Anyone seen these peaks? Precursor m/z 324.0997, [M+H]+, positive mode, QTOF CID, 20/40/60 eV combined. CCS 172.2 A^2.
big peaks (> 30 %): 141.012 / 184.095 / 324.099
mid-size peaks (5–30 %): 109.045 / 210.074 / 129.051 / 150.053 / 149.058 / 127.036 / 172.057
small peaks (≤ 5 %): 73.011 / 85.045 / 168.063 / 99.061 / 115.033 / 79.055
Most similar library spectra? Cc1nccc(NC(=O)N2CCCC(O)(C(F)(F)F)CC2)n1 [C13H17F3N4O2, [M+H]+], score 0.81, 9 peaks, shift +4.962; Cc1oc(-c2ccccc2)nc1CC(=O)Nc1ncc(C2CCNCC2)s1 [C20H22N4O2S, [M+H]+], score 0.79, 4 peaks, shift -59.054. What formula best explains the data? C12H16F3N3O2S. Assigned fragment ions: 210.074 C8H11F3NO2+; 184.095 C7H13F3NO+; 150.053 C6H7F3N+; 141.012 C5H5N2OS+; 129.051 C7H7F2+. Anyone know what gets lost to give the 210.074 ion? C4H6N2S. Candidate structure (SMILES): Cc1cnc(NC(=O)N2CCC(C(O)C(F)(F)F)CC2)s1.
